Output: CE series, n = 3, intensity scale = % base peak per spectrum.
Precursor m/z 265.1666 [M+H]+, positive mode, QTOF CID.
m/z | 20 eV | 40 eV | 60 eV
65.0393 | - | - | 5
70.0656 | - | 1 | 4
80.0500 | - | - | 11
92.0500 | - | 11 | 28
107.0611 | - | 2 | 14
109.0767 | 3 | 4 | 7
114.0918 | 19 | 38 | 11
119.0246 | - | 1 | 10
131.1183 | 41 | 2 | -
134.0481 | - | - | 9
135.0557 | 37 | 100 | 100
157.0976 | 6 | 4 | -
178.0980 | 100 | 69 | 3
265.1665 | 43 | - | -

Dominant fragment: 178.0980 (C9H12N3O+) at low energy, 135.0557 (C7H7N2O+) at high energy.
1. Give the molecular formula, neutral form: C13H20N4O2
2. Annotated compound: 3-(3-methylpyridin-4-yl)-1-[2-(morpholin-4-yl)ethyl]urea
3. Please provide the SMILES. Cc1cnccc1NC(=O)NCCN1CCOCC1
